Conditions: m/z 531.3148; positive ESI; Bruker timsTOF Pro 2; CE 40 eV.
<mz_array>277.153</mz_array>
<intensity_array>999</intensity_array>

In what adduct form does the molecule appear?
[2M+Na]+
Empirical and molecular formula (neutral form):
C13H22N2O3
Peak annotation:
277.153 C13H22N2NaO3+
